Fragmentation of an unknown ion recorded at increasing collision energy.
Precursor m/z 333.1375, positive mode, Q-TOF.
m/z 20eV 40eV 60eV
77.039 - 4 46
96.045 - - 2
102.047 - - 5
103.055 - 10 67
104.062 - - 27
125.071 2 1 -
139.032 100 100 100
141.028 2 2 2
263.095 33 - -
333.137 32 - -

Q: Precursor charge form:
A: [M+H]+
Q: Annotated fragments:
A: 263.095 C14H16ClN2O+; 139.032 C8H8Cl+; 104.062 C8H8+; 103.055 C8H7+; 77.039 C6H5+
Q: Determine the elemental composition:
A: C18H21ClN2O2
Q: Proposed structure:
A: c1c(CNCc2ccnc(OC3CCOC3)c2)ccc(C)c1Cl
Q: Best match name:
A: [(3-chloro-4-methylphenyl)methyl]({[2-(oxolan-3-yloxy)pyridin-4-yl]methyl})amine
